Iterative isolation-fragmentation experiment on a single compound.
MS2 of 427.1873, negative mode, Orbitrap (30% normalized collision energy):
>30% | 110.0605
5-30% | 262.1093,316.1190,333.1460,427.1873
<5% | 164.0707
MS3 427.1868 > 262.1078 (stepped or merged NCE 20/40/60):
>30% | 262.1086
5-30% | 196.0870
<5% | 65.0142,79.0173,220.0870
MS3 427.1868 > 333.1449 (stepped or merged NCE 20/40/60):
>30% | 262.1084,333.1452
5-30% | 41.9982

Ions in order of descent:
C24H23N6O2- -(C9H11NO2)-> C15H12N5-
C24H23N6O2- -(C6H6O)-> C18H17N6O-
{"adduct": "[M-H]-", "formula": "C24H24N6O2", "smiles": "Cc1ccc(CNC(=O)CCc2nnc3c4cc(-c5ccc(C)c(C)c5)nn4ccn23)o1"}
